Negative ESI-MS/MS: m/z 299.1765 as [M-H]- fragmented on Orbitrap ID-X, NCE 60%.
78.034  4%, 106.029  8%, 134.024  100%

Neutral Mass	300.1838
Formula	C18H24N2O2
Groups	amide, benzene ring
Smiles	CC(C)Oc1ccc(NC(=O)C(C(C)C)n2cccc2)cc1
